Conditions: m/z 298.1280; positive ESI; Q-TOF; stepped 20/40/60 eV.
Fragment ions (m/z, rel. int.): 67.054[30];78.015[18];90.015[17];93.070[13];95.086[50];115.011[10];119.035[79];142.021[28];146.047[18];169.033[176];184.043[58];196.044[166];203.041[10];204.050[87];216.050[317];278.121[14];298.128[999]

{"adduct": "[M+H]+", "fragments": "216.050 C7H5F3N5+, 204.050 C6H5F3N5+, 196.044 C7H4F2N5+, 184.043 C6H4F2N5+, 169.033 C6H3F2N4+, 119.035 C5H3N4+, 95.086 C7H11+, 67.054 C5H7+", "formula": "C13H14F3N5", "name": "6-{octahydrocyclopenta[b]pyrrol-1-yl}-2-(trifluoromethyl)-9H-purine", "smiles": "C1CC2CCN(c3nc(C(F)(F)F)nc4[nH]cnc34)C2C1"}
